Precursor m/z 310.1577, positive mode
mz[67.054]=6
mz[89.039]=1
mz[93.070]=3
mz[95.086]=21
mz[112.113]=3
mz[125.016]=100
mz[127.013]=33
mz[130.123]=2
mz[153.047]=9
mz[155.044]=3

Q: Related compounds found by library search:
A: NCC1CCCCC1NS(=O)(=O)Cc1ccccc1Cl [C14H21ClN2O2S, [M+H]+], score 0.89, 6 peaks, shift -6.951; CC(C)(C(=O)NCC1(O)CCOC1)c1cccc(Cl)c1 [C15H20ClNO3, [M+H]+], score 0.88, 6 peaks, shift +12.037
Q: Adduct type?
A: [M+H]+
Q: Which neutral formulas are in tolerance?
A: C17H24ClNO2 (+2.8 ppm), C10H18F3N7O (-6.7 ppm), C10H21ClFN7O (+7.8 ppm), C20H20FNO (-8.0 ppm); 27 CHNOPSFCl formulas within 10 ppm
Q: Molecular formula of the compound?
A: C17H24ClNO2
Q: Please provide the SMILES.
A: CC(Cc1cccc(Cl)c1)C(=O)NCC1(CCO)CCC1
Q: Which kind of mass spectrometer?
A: Bruker timsTOF Pro 2
Q: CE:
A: 40 eV
Q: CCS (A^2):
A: 169.2
